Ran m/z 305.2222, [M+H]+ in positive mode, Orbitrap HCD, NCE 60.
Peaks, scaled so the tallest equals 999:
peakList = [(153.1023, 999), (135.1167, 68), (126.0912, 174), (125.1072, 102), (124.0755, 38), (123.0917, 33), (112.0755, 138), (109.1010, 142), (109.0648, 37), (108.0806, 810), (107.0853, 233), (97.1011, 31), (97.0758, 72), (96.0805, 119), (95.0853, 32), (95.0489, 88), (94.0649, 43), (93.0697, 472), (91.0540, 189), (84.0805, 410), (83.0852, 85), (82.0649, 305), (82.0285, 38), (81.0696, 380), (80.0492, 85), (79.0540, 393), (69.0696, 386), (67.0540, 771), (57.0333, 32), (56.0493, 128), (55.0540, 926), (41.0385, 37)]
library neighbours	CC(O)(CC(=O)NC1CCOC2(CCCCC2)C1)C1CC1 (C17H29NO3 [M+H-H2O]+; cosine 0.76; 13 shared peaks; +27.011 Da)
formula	C18H28N2O2
groups	amide, piperidine
smiles	O=C(CCC1CCCCCC1)N1CCC(c2cnco2)CC1
